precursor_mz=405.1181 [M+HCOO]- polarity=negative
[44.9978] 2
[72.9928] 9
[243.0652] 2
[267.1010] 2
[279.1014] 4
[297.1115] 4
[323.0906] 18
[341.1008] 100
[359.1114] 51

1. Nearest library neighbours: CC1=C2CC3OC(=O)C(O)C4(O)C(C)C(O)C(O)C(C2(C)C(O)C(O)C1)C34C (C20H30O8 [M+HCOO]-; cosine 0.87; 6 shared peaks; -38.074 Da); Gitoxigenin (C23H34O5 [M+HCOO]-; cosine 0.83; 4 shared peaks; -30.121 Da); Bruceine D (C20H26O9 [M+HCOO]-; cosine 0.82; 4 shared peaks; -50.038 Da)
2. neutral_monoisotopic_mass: 360.1209
3. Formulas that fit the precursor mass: C18H15F3N4O (+0.3 ppm), C13H27ClFN2O2PS (-1.2 ppm), C19H20O7 (-2.8 ppm), C15H25ClN4S2 (-2.8 ppm); 52 CHNOPSFCl formulas within 5 ppm
4. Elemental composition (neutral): C19H20O7
5. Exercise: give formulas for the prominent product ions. 359.1114 C19H19O7-; 341.1008 C19H17O6-; 323.0906 C19H15O5-; 297.1115 C18H17O4-; 279.1014 C18H15O3-
6. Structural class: Tetralins
7. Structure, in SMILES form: CC1CC(=O)C2C(O)(C1)CC(O)C13OC21C(=O)c1cccc(O)c1C3O
8. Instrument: Orbitrap ID-X
9. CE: NCE 20
